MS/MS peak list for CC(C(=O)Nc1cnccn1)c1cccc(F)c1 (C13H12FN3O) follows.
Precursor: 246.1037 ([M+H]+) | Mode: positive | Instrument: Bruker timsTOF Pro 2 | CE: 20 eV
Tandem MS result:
96.056 999 C4H6N3+
123.061 361 C8H8F+
228.093 41 C13H11FN3+
246.104 519 C13H13FN3O+
CCS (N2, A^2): 160.8
